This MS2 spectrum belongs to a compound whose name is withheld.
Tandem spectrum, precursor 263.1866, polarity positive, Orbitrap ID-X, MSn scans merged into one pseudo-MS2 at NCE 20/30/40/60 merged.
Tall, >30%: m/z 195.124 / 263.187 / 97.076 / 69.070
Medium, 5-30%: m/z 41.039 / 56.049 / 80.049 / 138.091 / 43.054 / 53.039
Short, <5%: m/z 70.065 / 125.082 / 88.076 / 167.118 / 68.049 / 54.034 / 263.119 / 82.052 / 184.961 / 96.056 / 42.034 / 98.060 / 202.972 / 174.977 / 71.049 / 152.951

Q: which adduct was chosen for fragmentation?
[M+H]+
Identify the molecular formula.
C14H22N4O
Proposed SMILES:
CC1CC(n2nnc3c2CN(C(=O)C(C)C)CC3)C1
